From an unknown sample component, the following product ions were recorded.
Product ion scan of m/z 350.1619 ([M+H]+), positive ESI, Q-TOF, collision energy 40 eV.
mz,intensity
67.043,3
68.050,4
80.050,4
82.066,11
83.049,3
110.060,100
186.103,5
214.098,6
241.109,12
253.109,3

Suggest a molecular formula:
C19H19N5O2
Compound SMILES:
CCc1cnc(Cn2cnc3c(cnn3-c3cc(C)cc(C)c3)c2=O)o1
